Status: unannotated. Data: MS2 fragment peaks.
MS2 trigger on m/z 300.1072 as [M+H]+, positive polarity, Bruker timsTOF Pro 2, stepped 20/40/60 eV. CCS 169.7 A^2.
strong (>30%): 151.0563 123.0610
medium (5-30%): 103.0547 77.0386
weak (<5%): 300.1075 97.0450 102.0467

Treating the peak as [M+H]+ leaves a neutral of 300.1072 - 1.0073 = 299.0999 Da.
Elemental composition C14H18FNO3S (+2.6 ppm, RDBE 6), picked from 33 formulas within 10 ppm.
Fragment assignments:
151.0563 C9H8FO+, loss of C5H11NO2S
123.0610 C8H8F+, loss of C6H11NO3S
103.0547 C8H7+, loss of C6H12FNO3S
77.0386 C6H5+, loss of C8H14FNO3S; phenyl
Substructures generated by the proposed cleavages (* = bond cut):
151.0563 *C(=O)c1cc(C)c(F)c(C)c1
123.0610 *c1cc(C)c(F)c(C)c1
103.0547 *c1cc(C)c(*)c(C)c1
Pretty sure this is O=S(C)(=O)C1(CNC(=O)c2cc(C)c(F)c(C)c2)CC1 - formula checks out as C14H18FNO3S.
